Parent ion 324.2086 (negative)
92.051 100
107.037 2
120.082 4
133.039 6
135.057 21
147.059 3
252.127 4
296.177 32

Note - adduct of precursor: [M-H]-
Calc. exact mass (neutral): 325.2154
Which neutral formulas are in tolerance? C20H27N3O (+1.4 ppm), C17H28FN3O2 (-2.1 ppm), C10H25F2N9O (+2.7 ppm), C14H32ClN3O3 (+8.2 ppm); 16 CHNOPSFCl formulas within 10 ppm
Give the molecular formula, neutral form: C20H27N3O
Which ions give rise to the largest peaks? 296.177 C18H22N3O-, 135.057 C7H7N2O-, 92.051 C6H6N-
What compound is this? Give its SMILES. CN(C)Cc1cccc(CCNC(=O)c2cc[nH]c2C2CCC2)c1
Structure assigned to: 2-cyclobutyl-N-(2-{3-[(dimethylamino)methyl]phenyl}ethyl)-1H-pyrrole-3-carboxamide
Instrument: Bruker timsTOF Pro 2
Collision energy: 40 eV
CCS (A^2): 183.1
